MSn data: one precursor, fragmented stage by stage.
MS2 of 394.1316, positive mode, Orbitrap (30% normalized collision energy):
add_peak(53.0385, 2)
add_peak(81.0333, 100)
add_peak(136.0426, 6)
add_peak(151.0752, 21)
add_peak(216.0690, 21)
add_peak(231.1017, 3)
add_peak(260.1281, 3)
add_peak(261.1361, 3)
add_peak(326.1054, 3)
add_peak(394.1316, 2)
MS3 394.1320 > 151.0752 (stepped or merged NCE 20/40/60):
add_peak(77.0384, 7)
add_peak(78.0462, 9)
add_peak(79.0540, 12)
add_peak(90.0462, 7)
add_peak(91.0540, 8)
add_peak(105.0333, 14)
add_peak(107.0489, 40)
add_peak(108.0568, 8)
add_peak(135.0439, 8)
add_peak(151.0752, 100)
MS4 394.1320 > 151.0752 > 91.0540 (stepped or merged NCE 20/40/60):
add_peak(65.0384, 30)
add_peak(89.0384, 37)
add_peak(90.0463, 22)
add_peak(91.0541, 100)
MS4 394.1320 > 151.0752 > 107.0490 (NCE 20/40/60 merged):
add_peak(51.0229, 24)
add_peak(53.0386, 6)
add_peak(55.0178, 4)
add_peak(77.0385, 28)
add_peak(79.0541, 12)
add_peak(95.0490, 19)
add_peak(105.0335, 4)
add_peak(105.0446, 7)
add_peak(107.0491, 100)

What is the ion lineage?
C19H24NO6S+ -(C10H13NO4S)-> C9H11O2+ -(C2H4O2)-> C7H7+
C19H24NO6S+ -(C10H13NO4S)-> C9H11O2+ -(C2H4O)-> C7H7O+
Identify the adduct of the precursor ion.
[M+H]+
Composition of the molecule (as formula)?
C19H23NO6S
Structure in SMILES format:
COc1ccc(CC(=O)N2CCC(S(=O)(=O)Cc3ccco3)C2)cc1OC
